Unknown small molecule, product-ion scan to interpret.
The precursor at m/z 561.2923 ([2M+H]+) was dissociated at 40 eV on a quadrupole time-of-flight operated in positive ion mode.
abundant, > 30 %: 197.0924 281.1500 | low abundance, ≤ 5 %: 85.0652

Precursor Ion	C28H41N4O8+
Formula	C14H20N2O4
Rdbe	6
Groups	carboxylic acid, amide, piperidine
Name	3-(1-pentanoylpiperidin-4-yl)-1,2-oxazole-5-carboxylic acid
Smiles	C(=O)(CCCC)N1CCC(c2cc(C(=O)O)on2)CC1
